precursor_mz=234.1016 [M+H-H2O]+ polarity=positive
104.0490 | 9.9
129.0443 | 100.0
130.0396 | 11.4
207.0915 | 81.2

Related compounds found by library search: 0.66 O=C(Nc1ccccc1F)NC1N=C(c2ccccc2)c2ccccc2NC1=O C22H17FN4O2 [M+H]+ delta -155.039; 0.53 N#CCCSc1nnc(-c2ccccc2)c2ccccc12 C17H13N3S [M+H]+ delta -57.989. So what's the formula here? C15H13N3O. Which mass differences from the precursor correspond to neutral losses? CHN (hydrogen cyanide) to 207.0915. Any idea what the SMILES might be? c12ccccc1C(c1ccccc1)=NC(N)C(=O)N2. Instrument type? Orbitrap ID-X. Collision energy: NCE 60%.
